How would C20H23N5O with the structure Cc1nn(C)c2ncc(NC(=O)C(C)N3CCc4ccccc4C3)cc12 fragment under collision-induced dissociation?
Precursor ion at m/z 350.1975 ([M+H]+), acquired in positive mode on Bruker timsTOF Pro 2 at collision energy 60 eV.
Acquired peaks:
strong (>30%): 117.0701 160.1125
medium (5-30%): 91.0543 105.0702 115.0545 119.0858 128.0624 130.0653
Collision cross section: 195.6
